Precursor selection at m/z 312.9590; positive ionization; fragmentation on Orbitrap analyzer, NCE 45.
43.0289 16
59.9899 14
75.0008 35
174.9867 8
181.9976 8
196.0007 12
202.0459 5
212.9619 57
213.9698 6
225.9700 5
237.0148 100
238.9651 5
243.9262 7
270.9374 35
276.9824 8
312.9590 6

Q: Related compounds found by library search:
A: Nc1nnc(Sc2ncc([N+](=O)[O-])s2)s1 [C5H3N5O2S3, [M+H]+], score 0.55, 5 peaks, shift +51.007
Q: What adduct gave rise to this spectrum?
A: [M+H]+
Q: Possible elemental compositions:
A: C8H4ClF3N4S2 (-0.2 ppm), C11H6ClN2O3PS (-2.6 ppm), C7H9Cl2F2O5P (-5.0 ppm); 30 CHNOPSFCl formulas within 5 ppm
Q: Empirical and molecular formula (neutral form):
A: C8H4ClF3N4S2
Q: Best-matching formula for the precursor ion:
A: C8H5ClF3N4S2+
Q: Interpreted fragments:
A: 276.9824 C8H4F3N4S2+; 213.9698 C6H4ClF3NS+; 212.9619 C6H3ClF3NS+; 181.9976 C6H4ClF3N+
Q: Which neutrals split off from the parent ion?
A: ClH (hydrogen chloride) to 276.9824
Q: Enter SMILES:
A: n1cc(C(F)(F)F)cc(Cl)c1Sc1nnc(N)s1
